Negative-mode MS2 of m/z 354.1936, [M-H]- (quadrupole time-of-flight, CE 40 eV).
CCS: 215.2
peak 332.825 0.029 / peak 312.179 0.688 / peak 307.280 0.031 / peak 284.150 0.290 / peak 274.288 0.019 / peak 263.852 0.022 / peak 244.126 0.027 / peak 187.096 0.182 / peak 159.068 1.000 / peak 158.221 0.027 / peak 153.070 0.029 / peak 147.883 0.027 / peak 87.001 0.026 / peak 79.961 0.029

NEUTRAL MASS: 355.2008
CANDIDATE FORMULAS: C19H25N5O2 (+0.1 ppm), C18H29NO6 (+3.9 ppm), C12H30FN7S2 (+5.8 ppm), C11H30ClN9S (-6.9 ppm), C11H26FN7O5 (+8.3 ppm); 30 CHNOPSFCl formulas within 10 ppm
FORMULA: C19H25N5O2
GROUPS: amide; pyridine
SMILES: CC(=O)NC(C(=O)Nc1ccc2nnc(C3CCC3)n2c1)C1CCCC1
NAME: N-{3-cyclobutyl-[1,2,4]triazolo[4,3-a]pyridin-6-yl}-2-cyclopentyl-2-acetamidoacetamide
